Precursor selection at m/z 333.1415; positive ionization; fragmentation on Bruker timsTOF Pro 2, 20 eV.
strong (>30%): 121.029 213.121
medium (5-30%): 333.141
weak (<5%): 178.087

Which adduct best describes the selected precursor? [M+H]+
Possible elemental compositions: C18H18F2N2O2 (+1.8 ppm), C17H23ClF2O2 (-3.7 ppm), C21H17FN2O (+5.2 ppm); 62 CHNOPSFCl formulas within 10 ppm
Neutral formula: C18H18F2N2O2
Structure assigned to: 2-[4-(3,4-difluorophenyl)-1,4-diazepane-1-carbonyl]phenol
Proposed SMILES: O=C(c1ccccc1O)N1CCCN(c2ccc(F)c(F)c2)CC1
